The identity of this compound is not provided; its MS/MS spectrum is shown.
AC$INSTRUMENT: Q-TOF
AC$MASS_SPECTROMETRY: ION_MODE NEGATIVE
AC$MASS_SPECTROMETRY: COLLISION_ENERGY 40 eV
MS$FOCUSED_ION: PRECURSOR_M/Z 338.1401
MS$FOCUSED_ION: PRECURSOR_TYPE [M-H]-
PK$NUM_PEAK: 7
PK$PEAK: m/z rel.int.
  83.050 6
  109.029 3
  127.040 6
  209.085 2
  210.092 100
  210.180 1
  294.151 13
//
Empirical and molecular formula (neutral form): C20H21NO4. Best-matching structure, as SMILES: CC(C)(CC(=O)Nc1cccc(-c2ccc3c(c2)CCO3)c1)C(=O)O.
